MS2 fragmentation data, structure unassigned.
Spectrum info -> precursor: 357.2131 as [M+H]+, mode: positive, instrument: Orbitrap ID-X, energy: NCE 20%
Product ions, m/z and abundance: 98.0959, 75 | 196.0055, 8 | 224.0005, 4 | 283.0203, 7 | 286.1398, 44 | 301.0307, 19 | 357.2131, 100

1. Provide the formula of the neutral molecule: C22H26F2N2
2. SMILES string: Fc1ccc(C2CCCN(CCN3CCCC3)c3cc(F)ccc32)cc1
